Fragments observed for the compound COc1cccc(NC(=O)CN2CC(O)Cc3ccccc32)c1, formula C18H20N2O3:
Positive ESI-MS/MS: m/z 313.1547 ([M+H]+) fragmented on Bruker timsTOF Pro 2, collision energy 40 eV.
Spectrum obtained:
91.054 [29](C7H7+)  104.050 [57](C7H6N+)  106.066 [21](C7H8N+)  115.056 [33](C9H7+)  117.058 [65](C8H7N+)  117.070 [91](C9H9+)  118.065 [59](C8H8N+)  120.082 [22](C8H10N+)
130.066 [199](C9H8N+)  132.081 [579](C9H10N+)  134.097 [27](C9H12N+)  136.076 [43](C8H10NO+)  143.073 [29](C10H9N+)  144.081 [858](C10H10N+)  162.092 [999](C10H12NO+)
CCS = 175.5
